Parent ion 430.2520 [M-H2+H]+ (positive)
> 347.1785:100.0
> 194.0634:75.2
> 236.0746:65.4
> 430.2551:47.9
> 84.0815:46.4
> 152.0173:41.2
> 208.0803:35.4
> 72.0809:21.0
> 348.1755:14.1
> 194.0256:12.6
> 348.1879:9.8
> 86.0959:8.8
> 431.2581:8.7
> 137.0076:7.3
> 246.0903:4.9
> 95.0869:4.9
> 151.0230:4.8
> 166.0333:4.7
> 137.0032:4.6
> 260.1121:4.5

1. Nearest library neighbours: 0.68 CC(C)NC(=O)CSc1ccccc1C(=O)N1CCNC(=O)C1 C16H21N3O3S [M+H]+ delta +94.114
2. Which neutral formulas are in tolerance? C24H37N3O2S (-0.6 ppm), C18H36F3N3O5 (-0.8 ppm), C24H37ClF3N (+8.6 ppm), C21H38F5NS (-9.6 ppm); 70 CHNOPSFCl formulas within 10 ppm
3. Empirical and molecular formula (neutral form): C24H37N3O2S
4. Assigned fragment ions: 347.1785 C19H27N2O2S+, 236.0746 C12H14NO2S+, 194.0634 C10H12NOS+, 152.0173 C7H6NOS+, 84.0815 C5H10N+
5. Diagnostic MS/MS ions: 84.0815 = tetrahydropyridinium (piperidine type)
6. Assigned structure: CC(C)NC(=O)CSc1ccccc1C(=O)NCC1(N2CCCCC2)CCCCC1
7. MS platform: Bruker timsTOF Pro 2
8. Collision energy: stepped 20/40/60 eV
9. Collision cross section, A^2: 200.1
